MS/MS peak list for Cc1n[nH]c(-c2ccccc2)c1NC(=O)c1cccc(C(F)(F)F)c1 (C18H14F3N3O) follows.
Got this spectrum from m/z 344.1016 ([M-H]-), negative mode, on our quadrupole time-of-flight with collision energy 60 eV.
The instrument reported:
145.0271:100 198.0659:16 102.0353:6 184.0546:4 180.0248:4 116.0513:2
